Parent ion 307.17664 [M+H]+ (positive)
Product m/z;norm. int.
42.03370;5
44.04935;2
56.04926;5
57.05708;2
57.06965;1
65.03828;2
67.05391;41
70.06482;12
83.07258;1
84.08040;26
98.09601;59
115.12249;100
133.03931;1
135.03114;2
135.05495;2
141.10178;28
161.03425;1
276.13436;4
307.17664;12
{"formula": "C15H22N4O3", "fragments": "141.10178 C7H13N2O+, 115.12249 C6H15N2+, 98.09601 C6H12N+, 84.08040 C5H10N+, 67.05391 C5H7+", "smiles": "CNC1(CNC(=O)Nc2cccc(NC(=O)OC)c2)CCC1", "instrument": "Orbitrap ID-X", "collision_energy": "stepped or merged NCE 20/30/60"}
